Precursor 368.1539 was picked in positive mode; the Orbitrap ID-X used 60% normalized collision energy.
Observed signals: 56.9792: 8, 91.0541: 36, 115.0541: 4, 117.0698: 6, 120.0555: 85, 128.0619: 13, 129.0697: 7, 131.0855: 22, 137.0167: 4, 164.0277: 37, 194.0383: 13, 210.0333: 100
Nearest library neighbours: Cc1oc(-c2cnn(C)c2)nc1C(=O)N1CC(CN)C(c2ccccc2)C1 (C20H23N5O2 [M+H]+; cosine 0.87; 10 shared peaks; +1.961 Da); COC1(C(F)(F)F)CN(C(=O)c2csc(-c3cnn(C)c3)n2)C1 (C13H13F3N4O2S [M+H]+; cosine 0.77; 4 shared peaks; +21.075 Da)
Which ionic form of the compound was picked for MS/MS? [M+H]+
Formula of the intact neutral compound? C19H21N5OS
Label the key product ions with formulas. 194.0383 C8H8N3OS+, 164.0277 C7H6N3S+, 131.0855 C10H11+, 128.0619 C10H8+, 91.0541 C7H7+
Functional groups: amide, primary amine, benzene ring, pyrrolidine, pyrazole, thiazole
Enter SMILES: Cn1cc(-c2nc(C(=O)N3CC(CN)C(c4ccccc4)C3)cs2)cn1
